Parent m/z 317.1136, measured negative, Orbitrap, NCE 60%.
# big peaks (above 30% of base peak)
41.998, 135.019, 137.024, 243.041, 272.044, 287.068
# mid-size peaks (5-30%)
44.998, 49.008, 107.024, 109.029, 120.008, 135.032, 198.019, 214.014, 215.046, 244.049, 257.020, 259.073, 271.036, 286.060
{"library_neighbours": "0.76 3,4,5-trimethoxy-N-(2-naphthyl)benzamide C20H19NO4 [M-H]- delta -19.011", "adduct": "[M-H]-", "candidate_formulas": "C19H23ClS (-0.1 ppm), C16H18N2O5 (-2.2 ppm), C7H17F3N8OS (+3.3 ppm), C16H24ClFOS (-3.7 ppm); 25 CHNOPSFCl formulas within 5 ppm", "formula": "C16H18N2O5", "fragments": "287.068 C14H11N2O5-, 135.019 C6H3N2O2-, 41.998 CNO-", "smiles": "COc1ccc(NC(=O)c2cc(OC)c(OC)c(OC)c2)cn1"}
